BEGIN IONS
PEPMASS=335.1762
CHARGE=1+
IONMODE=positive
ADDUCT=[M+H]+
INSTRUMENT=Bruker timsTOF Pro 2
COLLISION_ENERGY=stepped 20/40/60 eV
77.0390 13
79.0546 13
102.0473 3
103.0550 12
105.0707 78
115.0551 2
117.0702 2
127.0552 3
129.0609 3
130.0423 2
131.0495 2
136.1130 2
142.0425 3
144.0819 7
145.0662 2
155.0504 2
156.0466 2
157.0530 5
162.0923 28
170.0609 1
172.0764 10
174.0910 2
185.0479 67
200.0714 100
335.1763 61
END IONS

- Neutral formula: C21H22N2O2
- Which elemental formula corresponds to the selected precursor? C21H23N2O2+
- Structure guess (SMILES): COc1ccccc1-c1c[nH]cc1C(=O)N(C)CCc1ccccc1
